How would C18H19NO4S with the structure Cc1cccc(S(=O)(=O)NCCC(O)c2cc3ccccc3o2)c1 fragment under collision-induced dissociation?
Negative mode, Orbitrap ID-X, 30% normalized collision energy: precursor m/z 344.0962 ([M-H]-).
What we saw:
short: 344.0937	184.0423. medium: 173.0593	155.0159	133.0648	43.0183	41.0027. tall: 226.0526	170.0267	161.0595	117.0336.
